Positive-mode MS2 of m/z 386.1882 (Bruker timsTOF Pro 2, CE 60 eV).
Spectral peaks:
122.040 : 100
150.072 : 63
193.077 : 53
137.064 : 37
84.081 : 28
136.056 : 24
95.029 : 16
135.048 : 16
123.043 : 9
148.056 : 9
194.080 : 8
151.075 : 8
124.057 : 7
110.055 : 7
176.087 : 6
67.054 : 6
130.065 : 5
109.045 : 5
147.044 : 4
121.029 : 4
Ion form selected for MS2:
[M+H]+
Formulas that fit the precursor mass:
C15H32ClN3O4S (+1.9 ppm), C21H24FN3O3 (+2.0 ppm), C19H21F2N7 (-4.5 ppm), C11H28N7O6P (-7.6 ppm), C18H34Cl2FNS (+9.4 ppm); 74 CHNOPSFCl formulas within 10 ppm
State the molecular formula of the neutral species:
C21H24FN3O3
Product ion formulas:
193.077 C10H10FN2O+; 150.072 C9H9FN+; 137.064 C8H8FN+; 122.040 C7H5FN+; 84.081 C5H10N+
Peaks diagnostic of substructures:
84.081 = tetrahydropyridinium (piperidine type)
Q: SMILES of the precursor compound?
O=C(NCC1COc2ccccc2O1)N1CCC(Nc2ccc(F)cc2)CC1
